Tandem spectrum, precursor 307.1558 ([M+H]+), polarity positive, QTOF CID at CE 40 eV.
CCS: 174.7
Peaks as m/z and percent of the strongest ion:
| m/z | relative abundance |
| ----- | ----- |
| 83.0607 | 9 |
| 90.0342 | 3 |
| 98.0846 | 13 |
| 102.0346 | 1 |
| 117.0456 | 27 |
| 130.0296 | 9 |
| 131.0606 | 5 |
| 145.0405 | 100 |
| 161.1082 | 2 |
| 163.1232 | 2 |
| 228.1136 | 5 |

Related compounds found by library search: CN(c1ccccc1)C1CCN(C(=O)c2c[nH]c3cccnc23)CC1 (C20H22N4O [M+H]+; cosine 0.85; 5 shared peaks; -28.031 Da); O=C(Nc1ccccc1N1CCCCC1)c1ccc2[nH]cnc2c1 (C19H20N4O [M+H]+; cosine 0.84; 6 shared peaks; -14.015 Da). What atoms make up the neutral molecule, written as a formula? C18H18N4O. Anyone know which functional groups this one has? amide; aniline nitrogen; benzene ring; pyrrolidine; imidazole. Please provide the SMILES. O=C(Nc1ccccc1N1CCCC1)c1ccc2[nH]cnc2c1.
